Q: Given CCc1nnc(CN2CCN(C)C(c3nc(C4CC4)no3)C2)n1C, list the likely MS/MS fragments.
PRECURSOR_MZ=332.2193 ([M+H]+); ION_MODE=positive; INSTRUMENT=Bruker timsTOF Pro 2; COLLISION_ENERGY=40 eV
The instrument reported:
Abundant (30-100%): m/z 111.0922 [C6H11N2+]
Less abundant (5-30%): m/z 97.0769 [C5H9N2+]; 154.0980 [C7H12N3O+]; 221.1403 [C11H17N4O+]
Low abundance (0-5%): m/z 82.0659 [C5H8N+]; 83.0625; 98.0844 [C5H10N2+]
